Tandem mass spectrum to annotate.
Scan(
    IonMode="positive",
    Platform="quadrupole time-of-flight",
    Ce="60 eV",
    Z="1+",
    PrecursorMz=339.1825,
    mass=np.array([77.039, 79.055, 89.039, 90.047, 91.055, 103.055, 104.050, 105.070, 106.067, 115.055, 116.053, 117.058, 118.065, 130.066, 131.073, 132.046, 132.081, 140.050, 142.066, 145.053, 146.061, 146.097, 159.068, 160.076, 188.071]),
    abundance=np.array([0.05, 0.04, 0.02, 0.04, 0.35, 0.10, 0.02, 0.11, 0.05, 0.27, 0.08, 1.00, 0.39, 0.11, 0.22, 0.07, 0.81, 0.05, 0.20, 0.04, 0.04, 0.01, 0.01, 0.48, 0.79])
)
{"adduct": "[M+H]+", "formula": "C19H22N4O2", "smiles": "Cc1ccc(NC(=O)c2ccc3c(c2)CCC(=O)N3C)c(N(C)C)n1"}
